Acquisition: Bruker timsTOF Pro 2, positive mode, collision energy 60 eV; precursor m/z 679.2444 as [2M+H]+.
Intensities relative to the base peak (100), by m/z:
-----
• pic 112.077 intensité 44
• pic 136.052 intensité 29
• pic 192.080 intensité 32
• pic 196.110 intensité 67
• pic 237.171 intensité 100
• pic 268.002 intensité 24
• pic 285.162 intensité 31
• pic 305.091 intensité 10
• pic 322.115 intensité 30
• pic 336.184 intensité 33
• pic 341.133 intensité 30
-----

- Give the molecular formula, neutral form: C16H16F3N3O2
- Can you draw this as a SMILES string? c1(C(F)(F)F)ccccc1C1CC(O)CN1C(=O)c1cc(C)n[nH]1
